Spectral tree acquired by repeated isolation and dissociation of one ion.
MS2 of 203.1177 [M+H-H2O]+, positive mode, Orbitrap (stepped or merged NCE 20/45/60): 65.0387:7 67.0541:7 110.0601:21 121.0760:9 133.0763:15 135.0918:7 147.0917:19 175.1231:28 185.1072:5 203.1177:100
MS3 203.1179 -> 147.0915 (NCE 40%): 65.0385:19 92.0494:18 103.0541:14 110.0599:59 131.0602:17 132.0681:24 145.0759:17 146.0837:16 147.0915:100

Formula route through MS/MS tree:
C12H15N2O+ -(C3H4O)-> C9H11N2+
- MolecularFormula: C12H16N2O2
- Known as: 1-(5-METHYLPYRIDIN-2-YL)PIPERIDINE-3-CARBOXYLIC ACID
- Canonical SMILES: Cc1ccc(N2CCCC(C(=O)O)C2)nc1
